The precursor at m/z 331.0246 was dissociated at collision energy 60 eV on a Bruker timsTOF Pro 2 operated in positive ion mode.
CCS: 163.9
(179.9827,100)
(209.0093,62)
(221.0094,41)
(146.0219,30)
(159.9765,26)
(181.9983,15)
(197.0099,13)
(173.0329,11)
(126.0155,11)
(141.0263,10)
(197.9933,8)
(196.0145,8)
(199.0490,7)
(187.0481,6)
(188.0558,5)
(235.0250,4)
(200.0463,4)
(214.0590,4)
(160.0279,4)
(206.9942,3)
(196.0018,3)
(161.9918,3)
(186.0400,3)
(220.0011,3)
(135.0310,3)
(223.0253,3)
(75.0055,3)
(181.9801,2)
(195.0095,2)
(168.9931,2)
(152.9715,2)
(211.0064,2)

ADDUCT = [M+H]+
NEUTRAL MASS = 330.0165
CANDIDATE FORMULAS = C13H7F4N2O2P (-2.4 ppm), C9H10ClF3N4O2S (+2.5 ppm), C13H11ClO8 (+9.3 ppm); 113 CHNOPSFCl formulas within 10 ppm
FORMULA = C9H10ClF3N4O2S
SMILES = NS(=O)(=O)NC1CN(c2ncc(C(F)(F)F)cc2Cl)C1
